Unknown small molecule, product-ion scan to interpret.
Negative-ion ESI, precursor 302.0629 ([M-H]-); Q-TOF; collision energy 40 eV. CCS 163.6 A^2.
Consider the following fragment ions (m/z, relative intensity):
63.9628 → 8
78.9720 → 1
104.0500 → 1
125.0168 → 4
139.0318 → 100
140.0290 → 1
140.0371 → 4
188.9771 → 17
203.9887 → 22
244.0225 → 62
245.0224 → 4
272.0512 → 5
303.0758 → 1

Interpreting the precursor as [M-H]- gives M = 302.0629 + 1.0073, i.e. 303.0702 Da.
Accurate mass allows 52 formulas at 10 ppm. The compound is C13H18ClNO3S (+1.9 ppm, 5 rings plus double bonds).
Subformula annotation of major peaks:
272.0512 C12H15ClNO2S-, loss of formaldehyde (CH2O)
244.0225 C10H11ClNO2S-, loss of C3H6O
203.9887 C7H7ClNO2S-, loss of C6H10O
188.9771 C7H6ClO2S-, loss of C6H11NO
125.0168 C7H6Cl-, loss of C6H11NO3S
63.9628 O2S-, loss of C13H17ClNO
Substructures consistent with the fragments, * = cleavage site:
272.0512 *CC1(NS(=O)(=O)c2cccc(Cl)c2C)CCC1
244.0225 *c1c(Cl)cccc1S(=O)(=O)NC1(*)CCC1
203.9887 *NS(=O)(=O)c1cccc(Cl)c1C
188.9771 *S(=O)(=O)c1cccc(Cl)c1C
Everything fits Cc1c(Cl)cccc1S(=O)(=O)NC1(CCO)CCC1, a C13H18ClNO3S molecule.
